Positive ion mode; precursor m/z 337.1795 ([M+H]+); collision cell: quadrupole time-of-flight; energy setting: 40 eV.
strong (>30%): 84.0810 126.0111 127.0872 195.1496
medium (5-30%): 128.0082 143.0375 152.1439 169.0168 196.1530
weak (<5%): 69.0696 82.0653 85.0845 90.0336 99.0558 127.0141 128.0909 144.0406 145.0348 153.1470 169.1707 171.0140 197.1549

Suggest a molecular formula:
C17H25ClN4O
SMILES:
O=C(NCc1ccc(Cl)cn1)NC1CCN(C2CCCC2)CC1
